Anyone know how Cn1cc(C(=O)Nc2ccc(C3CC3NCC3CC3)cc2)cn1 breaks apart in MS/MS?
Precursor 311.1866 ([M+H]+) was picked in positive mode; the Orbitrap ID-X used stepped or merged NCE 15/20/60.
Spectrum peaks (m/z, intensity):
55.0541 : 2; 83.0601 : 10; 109.0395 : 100; 130.0651 : 3; 240.1135 : 75; 311.1872 : 6
